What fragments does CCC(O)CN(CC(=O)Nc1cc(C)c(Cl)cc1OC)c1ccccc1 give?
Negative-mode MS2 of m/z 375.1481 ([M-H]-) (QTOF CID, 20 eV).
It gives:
tall, 30-100%: 155.0141; 170.0374 [C8H9ClNO-]; 375.1490 [C20H24ClN2O3-] | medium, 5-30%: 204.1032 [C12H14NO2-]
